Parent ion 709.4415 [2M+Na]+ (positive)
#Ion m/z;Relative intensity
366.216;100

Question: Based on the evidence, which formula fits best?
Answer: C20H29N3O2
Question: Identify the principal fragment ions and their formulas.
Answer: 366.216 C20H29N3NaO2+
Question: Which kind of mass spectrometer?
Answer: Bruker timsTOF Pro 2
Question: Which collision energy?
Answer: 20 eV
Question: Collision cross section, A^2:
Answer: 266.7
